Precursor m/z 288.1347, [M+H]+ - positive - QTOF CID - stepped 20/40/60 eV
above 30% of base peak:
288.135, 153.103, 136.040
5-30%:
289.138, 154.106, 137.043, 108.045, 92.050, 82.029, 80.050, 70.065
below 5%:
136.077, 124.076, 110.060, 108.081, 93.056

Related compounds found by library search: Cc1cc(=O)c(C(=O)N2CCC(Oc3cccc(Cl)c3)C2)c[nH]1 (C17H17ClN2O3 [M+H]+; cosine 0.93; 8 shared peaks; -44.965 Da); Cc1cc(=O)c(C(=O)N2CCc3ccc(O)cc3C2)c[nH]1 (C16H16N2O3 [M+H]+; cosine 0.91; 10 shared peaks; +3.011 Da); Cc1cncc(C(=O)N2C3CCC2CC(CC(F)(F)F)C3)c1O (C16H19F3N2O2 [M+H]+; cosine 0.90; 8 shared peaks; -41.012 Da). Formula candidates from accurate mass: C15H17N3O3 (+1.5 ppm), C12H21ClF3NO (+3.6 ppm), C7H22ClN7OS (-7.3 ppm), C8H22FN5OS2 (+8.5 ppm), C9H22ClN3O5 (+9.1 ppm); 28 CHNOPSFCl formulas within 10 ppm. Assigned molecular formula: C15H17N3O3. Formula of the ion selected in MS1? C15H18N3O3+. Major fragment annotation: 153.103 C8H13N2O+; 136.040 C7H6NO2+; 108.081 C7H10N+; 108.045 C6H6NO+; 92.050 C6H6N+; 82.029 C4H4NO+; 80.050 C5H6N+; 70.065 C4H8N+. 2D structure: Cc1cc(C2CCCN2C(=O)c2cncc(C)c2O)on1. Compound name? 3-methyl-5-[2-(3-methyl-1,2-oxazol-5-yl)pyrrolidine-1-carbonyl]pyridin-4-ol.
